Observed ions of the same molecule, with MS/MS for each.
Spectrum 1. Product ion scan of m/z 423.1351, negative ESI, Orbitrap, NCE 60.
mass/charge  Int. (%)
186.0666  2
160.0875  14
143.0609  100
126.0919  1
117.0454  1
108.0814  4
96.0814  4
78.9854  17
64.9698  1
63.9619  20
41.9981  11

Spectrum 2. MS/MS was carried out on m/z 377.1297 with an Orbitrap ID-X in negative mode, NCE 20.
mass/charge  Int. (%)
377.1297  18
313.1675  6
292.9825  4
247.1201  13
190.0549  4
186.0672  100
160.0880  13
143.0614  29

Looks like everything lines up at 378.1369 from 423.1351 as [M+HCOO]-, 378.1370 from 377.1297 as [M-H]- neutral.
FORMULA: C17H22N4O4S
FRAGMENTS: from the [M+HCOO]- precursor, 160.0875 C9H10N3-, 108.0814 C7H10N-, 78.9854 CH3O2S-, 63.9619 O2S-, 41.9981 CNO-
SMILES: CC(NC(=O)N1CCOC2(CCS(=O)(=O)C2)C1)c1nc2ccccc2[nH]1
